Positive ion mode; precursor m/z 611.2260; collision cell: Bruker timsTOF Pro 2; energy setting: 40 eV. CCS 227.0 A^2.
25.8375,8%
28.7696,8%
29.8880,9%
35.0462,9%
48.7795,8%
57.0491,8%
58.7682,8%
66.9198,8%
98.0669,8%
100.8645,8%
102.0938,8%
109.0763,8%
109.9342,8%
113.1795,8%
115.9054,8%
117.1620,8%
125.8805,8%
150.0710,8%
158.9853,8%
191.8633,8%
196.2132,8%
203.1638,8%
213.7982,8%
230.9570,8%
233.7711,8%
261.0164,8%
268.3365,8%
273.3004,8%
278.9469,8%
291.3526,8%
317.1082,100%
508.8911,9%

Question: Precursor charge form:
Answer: [2M+Na]+
Question: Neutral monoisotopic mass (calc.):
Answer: 294.1191
Question: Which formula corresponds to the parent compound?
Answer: C12H17F3N2O3
Question: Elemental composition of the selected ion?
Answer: C24H34F6N4NaO6+
Question: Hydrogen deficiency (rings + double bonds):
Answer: 4
Question: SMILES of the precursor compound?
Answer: COC1(C(=O)N2CC(C(N)=O)C(C(F)(F)F)C2)CCC1
